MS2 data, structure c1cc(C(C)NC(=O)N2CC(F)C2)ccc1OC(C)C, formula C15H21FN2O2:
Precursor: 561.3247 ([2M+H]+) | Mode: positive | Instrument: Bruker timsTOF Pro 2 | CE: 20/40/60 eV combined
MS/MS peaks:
large (above 30% of base peak): 281.166 [C15H22FN2O2+] 163.113 145.078 [C6H10FN2O+] 121.066
medium (5-30%): 102.035 [C4H5FNO+]
Collision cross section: 239.8
